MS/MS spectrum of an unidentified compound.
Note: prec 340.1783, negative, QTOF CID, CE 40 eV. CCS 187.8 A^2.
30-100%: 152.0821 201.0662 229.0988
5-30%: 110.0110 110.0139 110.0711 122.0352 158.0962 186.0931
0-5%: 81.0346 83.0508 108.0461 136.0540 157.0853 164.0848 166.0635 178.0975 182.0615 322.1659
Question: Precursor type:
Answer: [M-H]-
Question: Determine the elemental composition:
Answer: C18H23N5O2
Question: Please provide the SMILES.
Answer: Cc1c(NC(=O)C2CCC(C(N)=O)N2Cc2ccccc2)cnn1C
Question: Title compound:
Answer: (2R,5S)-1-benzyl-N2-(1,5-dimethyl-1H-pyrazol-4-yl)pyrrolidine-2,5-dicarboxamide
